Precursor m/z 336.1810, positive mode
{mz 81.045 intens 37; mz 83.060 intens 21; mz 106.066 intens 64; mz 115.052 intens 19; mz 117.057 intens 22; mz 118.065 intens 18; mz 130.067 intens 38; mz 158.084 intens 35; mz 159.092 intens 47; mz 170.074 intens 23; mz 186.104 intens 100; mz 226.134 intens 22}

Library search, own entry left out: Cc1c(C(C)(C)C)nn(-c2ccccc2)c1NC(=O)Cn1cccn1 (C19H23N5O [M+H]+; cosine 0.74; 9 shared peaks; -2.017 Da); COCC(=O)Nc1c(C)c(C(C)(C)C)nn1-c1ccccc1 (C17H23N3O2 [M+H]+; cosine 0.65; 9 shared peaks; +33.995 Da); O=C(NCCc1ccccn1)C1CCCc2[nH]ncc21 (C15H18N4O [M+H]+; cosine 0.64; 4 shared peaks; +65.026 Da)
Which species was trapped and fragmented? [M+H]+
Mass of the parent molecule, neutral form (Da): 335.1746
Which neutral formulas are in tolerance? C11H25N7O3S (-0.7 ppm), C19H21N5O (-2.6 ppm), C8H24ClF2N9O (-6.9 ppm), C16H24F3NO3 (+8.6 ppm), C14H21N7O3 (+9.4 ppm); 28 CHNOPSFCl formulas within 10 ppm
Formula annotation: C19H21N5O
Assigned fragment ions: 226.134 C14H16N3+, 186.104 C11H12N3+, 83.060 C4H7N2+, 81.045 C4H5N2+
Name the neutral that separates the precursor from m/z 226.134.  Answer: C5H6N2O
Which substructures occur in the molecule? tertiary amine; benzene ring; piperazine; pyrimidine
Proposed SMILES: N1(c2ccnc(-c3ccccc3)n2)CCN(Cc2cc(C)on2)CC1
Putative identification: 4-{4-[(5-methyl-1,2-oxazol-3-yl)methyl]piperazin-1-yl}-2-phenylpyrimidine
MS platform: Bruker timsTOF Pro 2
Which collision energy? 60 eV
